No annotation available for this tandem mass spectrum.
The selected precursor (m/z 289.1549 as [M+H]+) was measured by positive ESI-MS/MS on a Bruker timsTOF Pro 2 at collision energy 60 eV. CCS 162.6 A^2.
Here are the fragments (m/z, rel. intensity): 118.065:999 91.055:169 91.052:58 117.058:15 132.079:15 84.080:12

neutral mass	288.1474
precursor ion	C16H21N2O3+
fragments	118.065 C8H8N+; 91.055 C7H7+
diagnostic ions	91.055 = benzyl/tropylium
formula	C16H20N2O3
smiles	CC(=O)N1c2ccccc2CC1C(=O)N1CCOC(C)C1
